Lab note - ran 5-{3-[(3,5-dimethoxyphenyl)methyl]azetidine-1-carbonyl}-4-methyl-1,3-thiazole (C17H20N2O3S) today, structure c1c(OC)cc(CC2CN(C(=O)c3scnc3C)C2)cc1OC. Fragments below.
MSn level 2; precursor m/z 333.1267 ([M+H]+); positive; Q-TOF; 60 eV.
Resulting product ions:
126.001:1000 C5H4NOS+
98.007:419 C4H4NS+
70.996:232
161.061:213 C10H9O2+
133.066:127 C9H9O+
145.065:126 C10H9O+
115.055:103 C9H7+
117.071:94 C9H9+
